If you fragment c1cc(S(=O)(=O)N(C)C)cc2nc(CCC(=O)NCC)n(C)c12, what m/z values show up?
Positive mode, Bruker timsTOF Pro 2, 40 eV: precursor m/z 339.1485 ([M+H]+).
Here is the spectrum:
186.0793 [100] "C11H10N2O+" | 294.0920 [94] "C13H16N3O3S+" | 145.0766 [13] "C9H9N2+" | 209.0387 [13] "C9H9N2O2S+" | 161.0717 [11] | 158.0846 [8] "C10H10N2+" | 252.0808 [7] "C11H14N3O2S+" | 266.0962 [6] "C12H16N3O2S+" | 293.1073 [6] "C13H17N4O2S+" | 185.0947 [4] | 203.0821 [4] | 144.0688 [3] "C9H8N2+" | 251.0491 [3] "C11H11N2O3S+" | 212.0935 [3] | 184.0879 [2] "C11H10N3+"
